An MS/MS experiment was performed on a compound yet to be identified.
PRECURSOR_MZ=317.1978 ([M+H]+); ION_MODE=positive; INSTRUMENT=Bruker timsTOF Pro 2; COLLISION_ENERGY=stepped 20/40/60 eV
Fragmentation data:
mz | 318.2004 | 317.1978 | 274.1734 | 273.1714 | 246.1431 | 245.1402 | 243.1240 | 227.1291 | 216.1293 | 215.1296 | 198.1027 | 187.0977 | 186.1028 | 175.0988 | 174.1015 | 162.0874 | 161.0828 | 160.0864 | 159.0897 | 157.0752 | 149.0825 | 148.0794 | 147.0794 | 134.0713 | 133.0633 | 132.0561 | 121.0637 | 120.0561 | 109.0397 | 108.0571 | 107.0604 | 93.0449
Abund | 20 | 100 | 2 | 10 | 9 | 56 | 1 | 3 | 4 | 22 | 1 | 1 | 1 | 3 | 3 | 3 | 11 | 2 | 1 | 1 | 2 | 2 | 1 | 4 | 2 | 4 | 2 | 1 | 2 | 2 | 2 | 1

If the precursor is [M+H]+, then M = 317.1978 - 1.0073 = 316.1905 Da.
18 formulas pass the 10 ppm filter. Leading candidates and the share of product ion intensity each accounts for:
C17H24N4O2 +1.9 ppm, 78%
C15H29N2O3P -3.3 ppm, 77%
C10H21FN10O +6.8 ppm, 73%
C17H24N4O2 (+1.9 ppm, RDBE 8) gives the best fit to the product ions.
What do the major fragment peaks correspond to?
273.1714 C15H21N4O+, loss of C2H4O
245.1402 C13H17N4O+, loss of C4H8O
227.1291 C13H15N4+, loss of C4H10O2
215.1296 C12H15N4+, loss of C5H10O2
174.1015 C10H12N3+, loss of C7H13NO2
161.0828 C8H9N4+, loss of C9H16O2
134.0713 C7H8N3+, loss of C10H17NO2
132.0561 C7H6N3+, loss of C10H19NO2
Substructures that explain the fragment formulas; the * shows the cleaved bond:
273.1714 *C1CC(O)C12CCN(c1nc(C)nc3[nH]ccc13)CC2
245.1402 *C(O)C1(*)CCN(c2nc(C)nc3[nH]ccc23)CC1
215.1296 *C1(*)CCN(c2nc(C)nc3[nH]ccc23)CC1
134.0713 *c1nc(C)nc2[nH]ccc12
What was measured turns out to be CCOC1CC(O)C12CCN(c1nc(C)nc3[nH]ccc13)CC2, i.e. C17H24N4O2.
